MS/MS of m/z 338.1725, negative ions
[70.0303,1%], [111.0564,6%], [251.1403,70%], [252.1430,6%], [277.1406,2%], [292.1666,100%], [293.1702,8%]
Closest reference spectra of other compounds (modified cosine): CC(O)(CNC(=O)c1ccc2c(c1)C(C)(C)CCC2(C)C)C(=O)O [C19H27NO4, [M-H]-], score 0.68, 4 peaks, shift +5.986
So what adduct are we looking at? [M+HCOO]-
What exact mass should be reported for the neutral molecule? 293.1739
Chemical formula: C15H23N3O3
Which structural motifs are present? urea
Top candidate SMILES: Cc1noc(C)c1NC(=O)NC1CCOC2(CCCC2)C1
Instrument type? Bruker timsTOF Pro 2
Energy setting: 20 eV
CCS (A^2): 185.3
